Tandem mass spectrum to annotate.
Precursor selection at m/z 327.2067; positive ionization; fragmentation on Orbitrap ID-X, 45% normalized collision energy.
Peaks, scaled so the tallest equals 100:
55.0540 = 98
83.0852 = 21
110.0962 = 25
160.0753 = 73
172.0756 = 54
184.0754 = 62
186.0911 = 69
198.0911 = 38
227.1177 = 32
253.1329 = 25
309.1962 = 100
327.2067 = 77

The [M+H]+ assignment implies a neutral mass of 327.2067 - 1.0073 = 326.1994 Da.
5 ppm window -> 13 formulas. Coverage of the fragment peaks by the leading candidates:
C20H26N2O2 0.0 ppm, 100%
C11H28FN6O2P -0.4 ppm, 88%
C12H28ClFN6O -0.9 ppm, 62%
C10H24F2N8O2 +1.2 ppm, 88%
C15H27ClN6 +2.6 ppm, 83%
The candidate C20H26N2O2 wins on explained fragment intensity; error 0.0 ppm, RDBE 9.
Explained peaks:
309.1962 C20H25N2O+, loss of water (H2O)
186.0911 C12H12NO+, loss of C8H15NO
184.0754 C12H10NO+, loss of C8H17NO
160.0753 C10H10NO+, loss of C10H17NO
55.0540 C4H7+, loss of C16H20N2O2
Suggested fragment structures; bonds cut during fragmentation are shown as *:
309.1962 *C(c1ccnc2ccc(OC)cc12)C1CC2CCN1CC2CC
160.0753 *c1ccnc2ccc(OC)cc12
55.0540 *CC(*)CC
Which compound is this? hydroquinidine, C20H26N2O2, SMILES c1cc(C(O)C2CC3CCN2CC3CC)c2cc(OC)ccc2n1.
What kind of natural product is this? Alkaloids / Tryptophan alkaloids
